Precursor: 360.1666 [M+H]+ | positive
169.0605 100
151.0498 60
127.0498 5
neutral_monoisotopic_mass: 359.1594. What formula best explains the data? C17H21N5O4. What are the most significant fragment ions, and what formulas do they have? 151.0498 C7H7N2O2+, 127.0498 C5H7N2O2+. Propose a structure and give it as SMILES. COc1cnc(OC2CCN(C(=O)c3cc4n(n3)CCCO4)CC2)nc1. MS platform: Orbitrap ID-X. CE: NCE 60%.
